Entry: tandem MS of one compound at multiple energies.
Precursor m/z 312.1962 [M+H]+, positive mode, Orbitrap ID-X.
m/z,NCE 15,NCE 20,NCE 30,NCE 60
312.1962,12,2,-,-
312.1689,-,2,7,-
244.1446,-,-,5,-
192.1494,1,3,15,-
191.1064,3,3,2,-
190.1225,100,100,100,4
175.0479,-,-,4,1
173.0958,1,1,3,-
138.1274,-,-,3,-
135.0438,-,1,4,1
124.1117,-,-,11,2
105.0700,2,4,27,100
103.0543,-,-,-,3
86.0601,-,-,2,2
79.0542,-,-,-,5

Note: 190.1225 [C12H16NO+] is the top peak at low CE, replaced by 105.0700 [C8H9+] once the energy is high.
1. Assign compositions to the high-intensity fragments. 190.1225 C12H16NO+, 105.0700 C8H9+
2. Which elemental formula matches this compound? C20H25NO2
3. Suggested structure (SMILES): C(CCC(=O)NCCc1ccccc1)Oc1ccc(C)cc1C
